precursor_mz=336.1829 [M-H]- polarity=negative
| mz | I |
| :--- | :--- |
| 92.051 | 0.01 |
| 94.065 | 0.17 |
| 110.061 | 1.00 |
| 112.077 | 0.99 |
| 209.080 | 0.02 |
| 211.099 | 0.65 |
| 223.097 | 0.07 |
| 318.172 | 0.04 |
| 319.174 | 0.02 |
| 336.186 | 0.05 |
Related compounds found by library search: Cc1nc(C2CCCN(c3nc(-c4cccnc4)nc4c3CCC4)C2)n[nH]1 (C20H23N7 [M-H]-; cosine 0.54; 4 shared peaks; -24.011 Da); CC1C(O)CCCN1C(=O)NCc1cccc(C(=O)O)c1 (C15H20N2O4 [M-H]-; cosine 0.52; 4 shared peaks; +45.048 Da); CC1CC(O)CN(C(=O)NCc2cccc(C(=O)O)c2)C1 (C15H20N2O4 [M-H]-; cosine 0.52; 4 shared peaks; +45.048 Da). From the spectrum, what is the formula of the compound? C19H23N5O. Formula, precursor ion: C19H22N5O-. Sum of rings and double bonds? 11. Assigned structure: NC(=O)C1(CNc2nc(-c3ccccn3)nc3c2CCC3)CCCC1. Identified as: 1-({[2-(pyridin-2-yl)-5H,6H,7H-cyclopenta[d]pyrimidin-4-yl]amino}methyl)cyclopentane-1-carboxamide. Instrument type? Bruker timsTOF Pro 2. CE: 40 eV. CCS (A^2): 189.0.
